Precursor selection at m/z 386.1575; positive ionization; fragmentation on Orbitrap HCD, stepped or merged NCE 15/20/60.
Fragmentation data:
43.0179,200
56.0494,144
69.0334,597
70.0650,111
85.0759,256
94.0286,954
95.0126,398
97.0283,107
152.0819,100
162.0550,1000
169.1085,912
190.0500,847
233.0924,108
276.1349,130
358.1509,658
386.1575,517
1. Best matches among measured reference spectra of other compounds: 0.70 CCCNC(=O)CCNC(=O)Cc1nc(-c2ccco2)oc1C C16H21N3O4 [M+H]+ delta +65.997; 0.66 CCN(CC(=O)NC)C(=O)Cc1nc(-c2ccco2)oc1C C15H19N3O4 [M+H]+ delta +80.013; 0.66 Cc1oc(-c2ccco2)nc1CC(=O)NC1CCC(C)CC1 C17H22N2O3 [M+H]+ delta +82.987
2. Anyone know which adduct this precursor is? [M+H]+
3. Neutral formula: C17H19N7O4
4. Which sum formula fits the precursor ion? C17H20N7O4+
5. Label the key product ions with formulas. 276.1349 C14H18N3O3+, 190.0500 C10H8NO3+, 162.0550 C9H8NO2+, 94.0286 C5H4NO+, 85.0759 C4H9N2+, 69.0334 C4H5O+, 56.0494 C3H6N+, 43.0179 C2H3O+
6. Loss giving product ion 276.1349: C3H2N4O
7. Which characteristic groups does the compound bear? amide, piperazine, furan
8. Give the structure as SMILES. Cc1oc(-c2ccco2)nc1CC(=O)N1CCN(C(=O)Cn2cnnn2)CC1
